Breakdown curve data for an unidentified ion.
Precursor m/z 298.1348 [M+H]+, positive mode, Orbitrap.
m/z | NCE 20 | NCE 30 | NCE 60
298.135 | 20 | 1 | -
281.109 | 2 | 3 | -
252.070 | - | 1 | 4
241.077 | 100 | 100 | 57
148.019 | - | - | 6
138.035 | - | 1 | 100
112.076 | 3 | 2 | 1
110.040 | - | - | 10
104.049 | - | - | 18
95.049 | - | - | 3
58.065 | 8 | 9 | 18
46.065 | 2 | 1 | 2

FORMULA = C17H16FN3O
SMILES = CCC(N)c1nc2cccc(F)c2c(=O)n1-c1ccccc1
